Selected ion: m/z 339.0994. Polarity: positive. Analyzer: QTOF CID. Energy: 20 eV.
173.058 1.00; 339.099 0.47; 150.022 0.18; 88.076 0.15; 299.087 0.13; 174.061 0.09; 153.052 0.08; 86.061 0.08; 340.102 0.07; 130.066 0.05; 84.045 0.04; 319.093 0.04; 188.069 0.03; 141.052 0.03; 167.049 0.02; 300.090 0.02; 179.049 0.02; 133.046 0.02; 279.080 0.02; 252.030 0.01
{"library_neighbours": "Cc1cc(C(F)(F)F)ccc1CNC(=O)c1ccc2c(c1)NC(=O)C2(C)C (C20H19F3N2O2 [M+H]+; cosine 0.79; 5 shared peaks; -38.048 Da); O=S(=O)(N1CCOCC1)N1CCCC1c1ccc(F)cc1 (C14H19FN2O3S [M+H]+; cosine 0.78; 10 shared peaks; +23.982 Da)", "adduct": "[M+H]+", "formula": "C13H17F3N2O3S", "name": "N-{2-[4-(trifluoromethyl)phenyl]ethyl}morpholine-4-sulfonamide", "smiles": "O=S(=O)(NCCc1ccc(C(F)(F)F)cc1)N1CCOCC1"}
